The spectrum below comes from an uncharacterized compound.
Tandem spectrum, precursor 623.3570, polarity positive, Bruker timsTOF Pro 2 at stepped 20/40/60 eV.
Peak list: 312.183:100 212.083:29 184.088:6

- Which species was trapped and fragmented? [2M+H]+
- Neutral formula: C17H21N5O
- Compound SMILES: Cc1ccc(Nc2cccc(C(=O)N3CCC(CN)C3)c2)nn1
